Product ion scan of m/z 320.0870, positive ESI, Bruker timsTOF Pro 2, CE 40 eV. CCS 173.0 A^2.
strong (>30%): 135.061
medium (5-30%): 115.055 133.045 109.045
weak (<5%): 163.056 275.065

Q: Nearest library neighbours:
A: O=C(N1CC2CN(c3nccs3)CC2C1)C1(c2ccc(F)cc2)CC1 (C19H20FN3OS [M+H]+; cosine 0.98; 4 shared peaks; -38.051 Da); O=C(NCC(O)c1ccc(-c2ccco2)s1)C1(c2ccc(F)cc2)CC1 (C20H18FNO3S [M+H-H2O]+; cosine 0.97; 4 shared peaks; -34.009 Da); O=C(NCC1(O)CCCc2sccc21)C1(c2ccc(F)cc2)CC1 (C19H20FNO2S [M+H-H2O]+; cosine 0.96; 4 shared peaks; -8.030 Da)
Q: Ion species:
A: [M+H]+
Q: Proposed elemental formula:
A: C15H14FN3O2S
Q: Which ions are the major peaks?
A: 135.061 C9H8F+, 133.045 C9H6F+, 109.045 C7H6F+
Q: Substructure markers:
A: 109.045 = fluorobenzyl
Q: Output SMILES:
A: C1CC1(C(=O)Nc1nc(CC(N)=O)cs1)c1ccc(F)cc1
Q: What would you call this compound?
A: N-[4-(carbamoylmethyl)-1,3-thiazol-2-yl]-1-(4-fluorophenyl)cyclopropane-1-carboxamide
